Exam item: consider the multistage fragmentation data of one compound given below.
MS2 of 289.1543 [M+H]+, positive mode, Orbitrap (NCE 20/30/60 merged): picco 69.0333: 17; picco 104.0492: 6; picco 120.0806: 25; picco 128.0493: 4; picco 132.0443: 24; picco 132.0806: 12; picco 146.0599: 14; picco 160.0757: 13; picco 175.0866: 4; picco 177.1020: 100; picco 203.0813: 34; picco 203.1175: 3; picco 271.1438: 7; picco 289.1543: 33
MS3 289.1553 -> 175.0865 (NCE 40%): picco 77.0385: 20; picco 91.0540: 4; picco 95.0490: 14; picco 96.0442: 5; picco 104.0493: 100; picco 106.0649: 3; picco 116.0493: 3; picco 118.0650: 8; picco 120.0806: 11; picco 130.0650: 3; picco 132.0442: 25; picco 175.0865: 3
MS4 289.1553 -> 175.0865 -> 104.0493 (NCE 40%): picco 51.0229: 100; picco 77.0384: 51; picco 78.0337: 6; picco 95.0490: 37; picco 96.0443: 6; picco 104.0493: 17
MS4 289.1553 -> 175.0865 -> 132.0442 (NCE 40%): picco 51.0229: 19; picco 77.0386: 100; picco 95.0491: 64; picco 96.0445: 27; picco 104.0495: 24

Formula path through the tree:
C16H21N2O3+ -(C6H10O2)-> C10H11N2O+ -(C3H5NO)-> C7H6N+
C16H21N2O3+ -(C6H10O2)-> C10H11N2O+ -(C2H5N)-> C8H6NO+
Formula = C16H20N2O3
Smiles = CC1OCCC1C(=O)Nc1ccc2c(c1)C(=O)N(C)CC2
